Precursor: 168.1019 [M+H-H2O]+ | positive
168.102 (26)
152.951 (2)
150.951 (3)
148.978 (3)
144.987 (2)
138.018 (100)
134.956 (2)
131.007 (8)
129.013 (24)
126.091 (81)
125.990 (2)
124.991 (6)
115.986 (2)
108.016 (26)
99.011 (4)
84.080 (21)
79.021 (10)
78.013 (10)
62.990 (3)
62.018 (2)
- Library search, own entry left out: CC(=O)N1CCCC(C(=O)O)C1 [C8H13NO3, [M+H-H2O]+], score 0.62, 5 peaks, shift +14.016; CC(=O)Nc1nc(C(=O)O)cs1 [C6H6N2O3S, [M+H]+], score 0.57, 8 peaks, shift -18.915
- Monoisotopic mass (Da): 185.1052
- Molecular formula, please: C9H15NO3
- Molecular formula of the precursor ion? C9H14NO2+
- Assign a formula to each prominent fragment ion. 126.091 C7H12NO+; 84.080 C5H10N+
- Which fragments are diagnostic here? 84.080 = tetrahydropyridinium (piperidine type)
- Annotated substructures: carboxylic acid; amide; piperidine
- Write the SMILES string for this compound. C1CCCN(C(C)=O)C1CC(=O)O
- What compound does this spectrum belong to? 1-Acetyl-2-piperidineacetic Acid
- Instrument: Orbitrap ID-X
- Which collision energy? 15% (normalized)
